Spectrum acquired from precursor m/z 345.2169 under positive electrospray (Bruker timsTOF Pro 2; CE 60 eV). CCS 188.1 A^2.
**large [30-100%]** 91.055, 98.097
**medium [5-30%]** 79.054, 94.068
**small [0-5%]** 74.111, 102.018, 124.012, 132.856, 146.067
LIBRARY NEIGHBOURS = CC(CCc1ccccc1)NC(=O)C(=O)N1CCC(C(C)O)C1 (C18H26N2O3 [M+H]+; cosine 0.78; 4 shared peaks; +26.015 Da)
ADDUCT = [M+H]+
NEUTRAL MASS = 344.2100
FORMULA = C20H28N2O3
PRECURSOR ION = C20H29N2O3+
FRAGMENTS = 98.097 C6H12N+; 91.055 C7H7+; 79.054 C6H7+
GROUPS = amide; benzene ring; piperidine
SMILES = CC(=O)NCC1CCN(C(=O)C2CC(OCc3ccccc3)C2)CC1
